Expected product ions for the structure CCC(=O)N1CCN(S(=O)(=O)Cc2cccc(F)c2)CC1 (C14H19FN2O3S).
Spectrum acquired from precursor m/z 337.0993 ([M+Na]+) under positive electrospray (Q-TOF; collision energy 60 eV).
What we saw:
77.0392 (19) 79.0551 (11) 91.0540 (100) 103.0546 (29) 103.0586 (6) 105.0338 (5) 105.0696 (62) 119.0493 (70) 120.0596 (4) 134.0708 (4) 135.0791 (4)
Ion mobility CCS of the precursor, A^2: 174.2
